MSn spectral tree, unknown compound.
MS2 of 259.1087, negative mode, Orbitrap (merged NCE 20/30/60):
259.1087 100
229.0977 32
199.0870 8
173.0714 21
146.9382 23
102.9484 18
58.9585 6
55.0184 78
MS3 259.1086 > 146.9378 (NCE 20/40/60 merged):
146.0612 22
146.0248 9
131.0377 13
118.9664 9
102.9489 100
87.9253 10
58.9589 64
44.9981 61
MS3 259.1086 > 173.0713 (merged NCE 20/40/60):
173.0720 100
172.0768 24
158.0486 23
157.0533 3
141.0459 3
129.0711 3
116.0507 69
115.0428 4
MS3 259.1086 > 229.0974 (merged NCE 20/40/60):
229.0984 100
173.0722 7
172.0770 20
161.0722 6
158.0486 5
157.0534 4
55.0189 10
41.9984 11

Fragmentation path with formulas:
C14H15N2O3- -(C4H6O2)-> C10H9N2O-
C14H15N2O3- -(CH2O)-> C13H13N2O2-
1. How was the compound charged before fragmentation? [M-H]-
2. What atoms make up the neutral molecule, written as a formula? C14H16N2O3
3. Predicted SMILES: CC1(C(=O)Nc2cccc3c2CN(C)C3=O)COC1
